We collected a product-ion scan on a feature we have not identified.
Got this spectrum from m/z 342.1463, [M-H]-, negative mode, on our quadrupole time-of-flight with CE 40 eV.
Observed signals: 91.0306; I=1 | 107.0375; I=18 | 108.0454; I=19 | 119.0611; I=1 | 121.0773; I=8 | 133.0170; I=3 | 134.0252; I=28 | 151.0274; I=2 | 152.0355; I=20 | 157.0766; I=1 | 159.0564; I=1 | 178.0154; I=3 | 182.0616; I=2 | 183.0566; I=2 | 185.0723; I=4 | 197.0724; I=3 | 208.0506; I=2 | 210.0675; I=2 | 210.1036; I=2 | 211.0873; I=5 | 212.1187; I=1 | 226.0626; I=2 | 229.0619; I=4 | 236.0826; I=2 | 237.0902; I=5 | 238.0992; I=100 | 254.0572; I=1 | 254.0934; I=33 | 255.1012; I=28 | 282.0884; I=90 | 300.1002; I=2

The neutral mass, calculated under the [M-H]- assumption, is 342.1463 + 1.0073 = 343.1536 Da.
Candidates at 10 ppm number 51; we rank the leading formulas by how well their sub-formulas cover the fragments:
C18H21N3O4 +1.1 ppm, 100%
C11H18FN9O3 +5.6 ppm, 100%
C11H21N9O2S -0.9 ppm, 97%
Tied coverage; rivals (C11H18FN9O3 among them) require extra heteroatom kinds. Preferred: C18H21N3O4, +1.1 ppm, RDBE 10.
Fragment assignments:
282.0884 C15H12N3O3-, loss of C3H8O
254.0934 C14H12N3O2-, loss of C4H8O2
238.0992 C14H12N3O-, loss of C4H8O3
178.0154 C8H4NO4-, loss of C10H16N2
152.0355 C7H6NO3-, loss of C11H14N2O
134.0252 C7H4NO2-, loss of C11H16N2O2
121.0773 C7H9N2-, loss of C11H11NO4
108.0454 C6H6NO-, loss of C12H14N2O3
107.0375 C6H5NO-, loss of C12H15N2O3
Here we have 4-(propan-2-yloxy)-3-(4,5,6,7-tetrahydro-1H-indazole-3-amido)benzoic acid, C18H21N3O4, whose SMILES is CC(C)Oc1ccc(C(=O)O)cc1NC(=O)c1n[nH]c2c1CCCC2.
